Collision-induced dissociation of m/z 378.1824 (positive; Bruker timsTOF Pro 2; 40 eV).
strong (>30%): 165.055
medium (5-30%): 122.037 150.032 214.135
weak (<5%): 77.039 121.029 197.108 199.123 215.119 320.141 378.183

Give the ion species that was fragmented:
[M+H]+
Molecular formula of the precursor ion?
C22H24N3O3+
What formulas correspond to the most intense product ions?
214.135 C13H16N3+; 165.055 C9H9O3+; 150.032 C11H4N+
Fragment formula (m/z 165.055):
C9H9O3+
Neutral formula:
C22H23N3O3
Which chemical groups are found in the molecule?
amide; methoxy; benzene ring; pyrazole
Identify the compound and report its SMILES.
COc1cccc(C(=O)Nc2c(C)c(C3CC3)nn2-c2ccccc2)c1OC
Best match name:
N-(3-cyclopropyl-4-methyl-1-phenyl-1H-pyrazol-5-yl)-2,3-dimethoxybenzamide
